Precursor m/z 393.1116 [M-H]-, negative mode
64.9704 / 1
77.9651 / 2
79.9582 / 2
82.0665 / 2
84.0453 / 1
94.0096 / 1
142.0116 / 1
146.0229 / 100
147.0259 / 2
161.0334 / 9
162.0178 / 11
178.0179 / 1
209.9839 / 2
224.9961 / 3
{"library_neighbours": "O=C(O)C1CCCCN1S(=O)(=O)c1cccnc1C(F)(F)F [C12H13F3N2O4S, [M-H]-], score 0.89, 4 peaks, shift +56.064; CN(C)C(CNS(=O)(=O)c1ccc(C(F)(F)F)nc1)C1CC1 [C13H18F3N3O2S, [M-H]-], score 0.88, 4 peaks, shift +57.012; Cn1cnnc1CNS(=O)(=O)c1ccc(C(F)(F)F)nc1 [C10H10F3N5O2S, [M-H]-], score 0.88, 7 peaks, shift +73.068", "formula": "C16H21F3N2O4S", "fragments": "146.0229 C6H3F3N-", "smiles": "O=S(=O)(NC(C1CCCO1)C1(CO)CCC1)c1cccnc1C(F)(F)F", "instrument": "Bruker timsTOF Pro 2", "collision_energy": "60 eV", "ccs": "178.6"}
